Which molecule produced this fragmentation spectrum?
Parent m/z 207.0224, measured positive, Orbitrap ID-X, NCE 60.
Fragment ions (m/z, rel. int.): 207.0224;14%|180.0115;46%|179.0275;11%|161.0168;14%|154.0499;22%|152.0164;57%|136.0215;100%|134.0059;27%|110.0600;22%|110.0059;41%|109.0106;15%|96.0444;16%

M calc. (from [M+H]+): 207.0224 - 1.0073 = 206.0151 Da
Got 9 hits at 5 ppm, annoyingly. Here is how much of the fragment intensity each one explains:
C9H6N2O2S +0.6 ppm, 88%
C9H3F5 -1.8 ppm, 0%
C4H9F2O5P -2.1 ppm, 3%
C8H8ClFO3 +2.5 ppm, 0%
C6H7FN2O3S -4.9 ppm, 25%
m/z 161.0168 cannot arise from C6H7FN2O3S, but from C9H6N2O2S it is readily C8H5N2S+.
Taking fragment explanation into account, C9H6N2O2S ranks highest (+0.6 ppm; RDBE 8).
Annotated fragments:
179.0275 C8H7N2OS+, loss of carbon monoxide (CO)
161.0168 C8H5N2S+, loss of formic acid (or H2O + CO) (CH2O2)
96.0444 C5H6NO+, loss of C4HNOS
Cleaved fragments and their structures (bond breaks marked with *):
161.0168 *c1ccc(-c2cscn2)nc1
Best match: O=C(O)c1ccc(-c2cscn2)nc1 [C9H6N2O2S]
